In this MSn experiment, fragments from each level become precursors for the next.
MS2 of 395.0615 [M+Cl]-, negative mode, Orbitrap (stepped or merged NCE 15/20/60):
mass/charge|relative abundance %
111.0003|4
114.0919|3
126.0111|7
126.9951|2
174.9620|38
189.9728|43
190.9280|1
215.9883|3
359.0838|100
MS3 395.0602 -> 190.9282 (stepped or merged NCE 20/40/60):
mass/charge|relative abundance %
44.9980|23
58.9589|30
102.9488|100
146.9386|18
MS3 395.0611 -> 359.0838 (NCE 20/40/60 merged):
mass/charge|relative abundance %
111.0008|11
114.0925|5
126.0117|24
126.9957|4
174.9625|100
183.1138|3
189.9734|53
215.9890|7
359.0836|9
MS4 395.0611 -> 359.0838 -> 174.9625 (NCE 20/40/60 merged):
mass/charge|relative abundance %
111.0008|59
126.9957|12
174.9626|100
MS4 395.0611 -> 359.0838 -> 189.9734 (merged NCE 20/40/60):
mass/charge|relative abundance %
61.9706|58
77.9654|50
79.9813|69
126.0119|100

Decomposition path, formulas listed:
C15H21Cl2N2O4S- -(ClH)-> C15H20ClN2O4S- -(C9H16N2O2)-> C6H4ClO2S-
C15H21Cl2N2O4S- -(ClH)-> C15H20ClN2O4S- -(C9H15NO2)-> C6H5ClNO2S-
FORMULA	C15H21ClN2O4S
SMILES	CC(NS(=O)(=O)c1ccc(Cl)cc1)C(=O)NCC1(O)CCCC1
